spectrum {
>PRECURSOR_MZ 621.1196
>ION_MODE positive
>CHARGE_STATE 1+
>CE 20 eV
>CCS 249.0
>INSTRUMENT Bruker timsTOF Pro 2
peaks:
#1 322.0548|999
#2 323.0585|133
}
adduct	[2M+Na]+
formula	C13H17NO3S2
precursor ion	C26H34N2NaO6S4+
rdbe	6
